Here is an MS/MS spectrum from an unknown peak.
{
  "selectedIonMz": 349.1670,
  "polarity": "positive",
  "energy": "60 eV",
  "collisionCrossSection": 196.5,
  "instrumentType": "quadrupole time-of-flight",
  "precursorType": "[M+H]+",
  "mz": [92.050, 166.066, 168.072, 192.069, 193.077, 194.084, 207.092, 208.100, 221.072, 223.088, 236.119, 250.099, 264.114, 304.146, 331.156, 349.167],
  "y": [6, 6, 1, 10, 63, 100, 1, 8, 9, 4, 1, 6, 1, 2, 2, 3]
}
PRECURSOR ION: C20H21N4O2+
FORMULA: C20H20N4O2
NAME: 1-[4-(1H-1,3-benzodiazol-1-yl)benzoyl]piperidine-4-carboxamide
SMILES: NC(=O)C1CCN(C(=O)c2ccc(-n3cnc4ccccc43)cc2)CC1
